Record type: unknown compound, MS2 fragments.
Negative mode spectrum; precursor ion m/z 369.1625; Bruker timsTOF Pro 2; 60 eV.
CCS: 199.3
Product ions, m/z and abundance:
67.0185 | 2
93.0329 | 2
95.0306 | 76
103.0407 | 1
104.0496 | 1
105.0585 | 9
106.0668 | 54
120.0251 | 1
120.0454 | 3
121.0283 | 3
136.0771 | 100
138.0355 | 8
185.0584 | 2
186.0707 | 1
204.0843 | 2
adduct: [M-H]-
precursor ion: C21H22FN2O3-
fragments: 138.0355 C7H5FNO-; 136.0771 C8H10NO-; 120.0454 C7H6NO-; 105.0585 C7H7N-; 95.0306 C6H4F-
formula: C21H23FN2O3
rdbe: 11
smiles: COCc1cccc(NC(=O)C2CCN(C(=O)c3ccc(F)cc3)CC2)c1
